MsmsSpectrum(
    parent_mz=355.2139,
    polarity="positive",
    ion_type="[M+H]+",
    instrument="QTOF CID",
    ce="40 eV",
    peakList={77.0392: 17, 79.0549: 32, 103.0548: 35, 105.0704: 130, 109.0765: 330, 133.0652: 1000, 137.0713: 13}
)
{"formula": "C20H26N4O2", "groups": "amide; benzene ring; piperazine; pyrazole", "smiles": "CCc1ccc(C(=O)N2CCN(C(=O)Cc3c(C)n[nH]c3C)CC2)cc1"}
